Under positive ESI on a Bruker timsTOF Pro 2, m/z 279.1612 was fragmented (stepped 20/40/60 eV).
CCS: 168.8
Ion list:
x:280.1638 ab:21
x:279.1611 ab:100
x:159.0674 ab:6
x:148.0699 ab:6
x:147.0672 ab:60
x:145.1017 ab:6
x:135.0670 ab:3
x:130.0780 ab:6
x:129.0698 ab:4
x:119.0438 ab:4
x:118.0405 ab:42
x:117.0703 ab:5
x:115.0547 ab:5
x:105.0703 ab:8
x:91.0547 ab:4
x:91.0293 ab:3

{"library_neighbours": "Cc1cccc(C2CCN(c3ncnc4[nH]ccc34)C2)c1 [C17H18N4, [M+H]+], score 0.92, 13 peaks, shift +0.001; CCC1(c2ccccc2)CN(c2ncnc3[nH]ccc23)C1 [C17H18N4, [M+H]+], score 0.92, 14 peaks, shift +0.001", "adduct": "[M+H]+", "formula": "C17H18N4", "precursor_ion": "C17H19N4+", "smiles": "Cc1ccccc1C1CCN(c2ncnc3[nH]ccc23)C1"}
